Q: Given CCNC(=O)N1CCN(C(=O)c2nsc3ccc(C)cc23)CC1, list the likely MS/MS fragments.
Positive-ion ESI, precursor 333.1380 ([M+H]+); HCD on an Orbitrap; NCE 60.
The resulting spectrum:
+ (≤ 5 %): 44.979
++ (5–30 %): 104.049, 121.011, 219.059 [C11H11N2OS+]
+++ (> 30 %): 148.022 [C8H6NS+], 166.032, 175.033 [C9H7N2S+], 194.027
